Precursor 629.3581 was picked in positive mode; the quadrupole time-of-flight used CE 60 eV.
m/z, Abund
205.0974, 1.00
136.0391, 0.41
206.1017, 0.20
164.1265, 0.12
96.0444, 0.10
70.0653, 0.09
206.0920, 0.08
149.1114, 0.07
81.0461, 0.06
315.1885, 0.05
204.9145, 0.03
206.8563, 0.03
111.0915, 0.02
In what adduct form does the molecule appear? [2M+H]+
So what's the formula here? C17H22N4O2
Which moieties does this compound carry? amide; pyrrolidine; pyrazole
Give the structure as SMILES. c1(C(=O)N2CCCC2c2c(C)nn(C)c2C)cc(C2CC2)on1
